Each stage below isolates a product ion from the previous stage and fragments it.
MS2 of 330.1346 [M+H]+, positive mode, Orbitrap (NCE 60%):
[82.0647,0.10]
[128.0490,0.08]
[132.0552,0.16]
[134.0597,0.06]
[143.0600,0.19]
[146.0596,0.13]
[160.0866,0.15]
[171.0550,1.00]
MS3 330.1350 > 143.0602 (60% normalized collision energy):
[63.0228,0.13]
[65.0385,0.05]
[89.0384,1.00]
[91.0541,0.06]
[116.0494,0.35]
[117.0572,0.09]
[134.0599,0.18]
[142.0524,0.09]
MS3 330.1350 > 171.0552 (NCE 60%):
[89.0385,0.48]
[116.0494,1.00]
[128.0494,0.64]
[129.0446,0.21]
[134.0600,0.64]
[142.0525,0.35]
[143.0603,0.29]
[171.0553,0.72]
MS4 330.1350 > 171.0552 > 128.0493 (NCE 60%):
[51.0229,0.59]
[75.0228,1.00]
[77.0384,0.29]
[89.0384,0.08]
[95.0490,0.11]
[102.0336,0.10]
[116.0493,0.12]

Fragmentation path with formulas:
C19H16N5O+ -(C10H9N3O)-> C9H7N2+
C19H16N5O+ -(C9H9N3)-> C10H7N2O+ -(CHNO)-> C9H6N+
Formula: C19H15N5O
Smiles: O=C(Nc1cccc2ncccc12)c1ccc2nc(C3CC3)cn2n1
Name: 2-cyclopropyl-N-(quinolin-5-yl)imidazo[1,2-b]pyridazine-6-carboxamide
